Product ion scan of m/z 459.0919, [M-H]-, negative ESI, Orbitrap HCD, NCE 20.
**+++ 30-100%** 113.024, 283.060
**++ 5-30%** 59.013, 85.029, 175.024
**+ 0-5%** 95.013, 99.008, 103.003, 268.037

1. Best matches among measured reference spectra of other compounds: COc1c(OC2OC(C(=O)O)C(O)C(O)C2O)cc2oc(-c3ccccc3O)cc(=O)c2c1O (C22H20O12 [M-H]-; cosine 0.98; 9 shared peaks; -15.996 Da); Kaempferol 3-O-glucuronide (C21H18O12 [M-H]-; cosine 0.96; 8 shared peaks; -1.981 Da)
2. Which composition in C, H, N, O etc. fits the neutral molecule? C22H20O11
3. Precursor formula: C22H19O11-
4. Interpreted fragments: 283.060 C16H11O5-; 268.037 C15H8O5-; 175.024 C6H7O6-; 113.024 C5H5O3-; 103.003 C3H3O4-; 99.008 C4H3O3-; 85.029 C4H5O2-; 59.013 C2H3O2-
5. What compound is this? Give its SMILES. COc1c(OC2OC(C(=O)O)C(O)C(O)C2O)cc(O)c2c(=O)cc(-c3ccccc3)oc12
6. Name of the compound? Wogonoside
7. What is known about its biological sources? Scutellaria baicalensis, Scutellaria comosa, Scutellaria scandens, Scutellaria prostrata, among others
